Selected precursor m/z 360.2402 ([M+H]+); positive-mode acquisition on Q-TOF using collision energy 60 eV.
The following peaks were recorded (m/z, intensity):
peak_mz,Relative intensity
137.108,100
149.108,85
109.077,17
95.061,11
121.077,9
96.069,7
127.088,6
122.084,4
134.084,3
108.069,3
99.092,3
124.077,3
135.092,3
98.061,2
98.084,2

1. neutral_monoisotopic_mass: 359.2321
2. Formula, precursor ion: C19H30N5O2+
3. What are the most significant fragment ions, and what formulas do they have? 149.108 C9H13N2+; 137.108 C8H13N2+; 127.088 C6H11N2O+; 122.084 C7H10N2+; 121.077 C7H9N2+; 109.077 C6H9N2+; 96.069 C5H8N2+; 95.061 C5H7N2+
4. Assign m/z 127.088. C6H11N2O+
5. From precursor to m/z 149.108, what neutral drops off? C10H17N3O2
6. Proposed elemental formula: C19H29N5O2
7. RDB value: 8
8. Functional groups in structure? amide; lactam; tertiary amine; piperazine; imidazole
9. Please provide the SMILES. Cc1nc2n(c1CN1CCN(C(=O)C3CC(=O)N(C)C3)CC1)CCCC2
